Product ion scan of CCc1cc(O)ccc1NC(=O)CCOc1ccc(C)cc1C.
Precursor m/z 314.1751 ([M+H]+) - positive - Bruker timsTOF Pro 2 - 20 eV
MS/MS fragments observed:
135.0811 264 C9H11O+
136.0757 25 C8H10NO+
138.0916 577 C8H12NO+
164.0713 79 C9H10NO2+
177.0913 999 C11H13O2+
192.1024 285 C11H14NO2+
296.1647 39 C19H22NO2+
314.1754 143 C19H24NO3+
